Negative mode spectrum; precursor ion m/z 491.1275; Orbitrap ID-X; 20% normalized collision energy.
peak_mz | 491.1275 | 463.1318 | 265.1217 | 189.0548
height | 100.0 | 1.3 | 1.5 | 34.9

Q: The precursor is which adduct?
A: [M-H]-
Q: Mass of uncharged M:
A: 492.1355
Q: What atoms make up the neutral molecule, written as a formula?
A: C26H24N2O6S
Q: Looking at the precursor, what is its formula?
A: C26H23N2O6S-
Q: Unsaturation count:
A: 16
Q: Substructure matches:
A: ester; lactam; ketone; methoxy; benzene ring; thiazole
Q: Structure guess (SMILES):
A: COC(=O)c1sc(N2C(=O)C(=O)C(=C(O)c3ccc(OC)c(C)c3)C2c2ccc(C)cc2)nc1C
